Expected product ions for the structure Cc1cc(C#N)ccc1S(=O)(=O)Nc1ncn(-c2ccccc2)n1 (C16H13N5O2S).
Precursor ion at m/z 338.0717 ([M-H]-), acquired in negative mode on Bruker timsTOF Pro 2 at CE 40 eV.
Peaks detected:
High [above 30% of base peak]: 116.051; 132.047; 180.012. Mid [5-30%]: 117.046; 131.049; 134.009; 141.046; 144.056; 156.057; 162.002; 338.073. Low [below 5%]: 131.037; 183.067; 190.065; 220.018; 274.112.
Collision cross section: 177.9
